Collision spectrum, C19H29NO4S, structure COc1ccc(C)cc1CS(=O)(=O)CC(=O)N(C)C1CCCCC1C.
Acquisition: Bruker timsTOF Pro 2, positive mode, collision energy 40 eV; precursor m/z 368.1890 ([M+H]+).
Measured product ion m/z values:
77.0396;6 C6H5+
79.0553;8 C6H7+
103.0550;6 C8H7+
105.0706;92 C8H9+
107.0864;10 C8H11+
135.0812;100 C9H11O+
Ion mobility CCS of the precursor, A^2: 184.2
